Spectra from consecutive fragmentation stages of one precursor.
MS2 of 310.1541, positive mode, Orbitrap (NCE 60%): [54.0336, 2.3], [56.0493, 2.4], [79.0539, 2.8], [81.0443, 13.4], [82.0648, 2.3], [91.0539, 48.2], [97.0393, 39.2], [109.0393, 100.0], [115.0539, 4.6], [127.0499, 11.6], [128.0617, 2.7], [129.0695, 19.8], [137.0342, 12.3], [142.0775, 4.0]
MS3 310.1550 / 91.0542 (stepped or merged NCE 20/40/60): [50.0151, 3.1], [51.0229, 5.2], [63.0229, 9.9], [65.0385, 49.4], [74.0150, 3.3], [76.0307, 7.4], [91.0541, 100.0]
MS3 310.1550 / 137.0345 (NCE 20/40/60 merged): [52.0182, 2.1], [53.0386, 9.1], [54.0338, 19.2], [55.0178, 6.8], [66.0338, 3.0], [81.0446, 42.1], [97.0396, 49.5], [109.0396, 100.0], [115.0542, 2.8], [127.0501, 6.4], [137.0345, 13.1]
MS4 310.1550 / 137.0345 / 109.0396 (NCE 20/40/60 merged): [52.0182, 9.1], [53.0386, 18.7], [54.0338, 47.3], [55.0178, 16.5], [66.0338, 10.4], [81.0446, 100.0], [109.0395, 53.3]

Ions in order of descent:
C18H20N3O2+, minus C11H13N3O2 gives C7H7+
C18H20N3O2+, minus C12H15N gives C6H5N2O2+, minus CO gives C5H5N2O+
{"adduct": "[M+H]+", "formula": "C18H19N3O2", "smiles": "O=C(Cn1ncccc1=O)N1CC2(CC(c3ccccc3)C2)C1"}
